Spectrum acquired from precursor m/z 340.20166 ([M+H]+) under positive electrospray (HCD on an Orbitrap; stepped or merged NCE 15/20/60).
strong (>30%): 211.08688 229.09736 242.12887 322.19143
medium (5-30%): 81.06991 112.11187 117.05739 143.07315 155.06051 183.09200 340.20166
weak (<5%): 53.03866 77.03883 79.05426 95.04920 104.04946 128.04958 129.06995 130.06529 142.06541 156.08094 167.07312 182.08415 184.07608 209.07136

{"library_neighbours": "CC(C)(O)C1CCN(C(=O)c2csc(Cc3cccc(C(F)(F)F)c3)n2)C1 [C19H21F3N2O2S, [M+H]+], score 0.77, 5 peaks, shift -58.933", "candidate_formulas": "C20H25N3O2 (-0.9 ppm), C12H29N5O4S (+1.1 ppm), C15H26ClN7 (+1.7 ppm), C13H22FN9O (+3.7 ppm), C17H26FN3O3 (-4.2 ppm); 13 CHNOPSFCl formulas within 5 ppm", "formula": "C20H25N3O2", "smiles": "CN(CC1(O)CCCC1)C(=O)c1nn(-c2ccccc2)c2c1CCC2"}
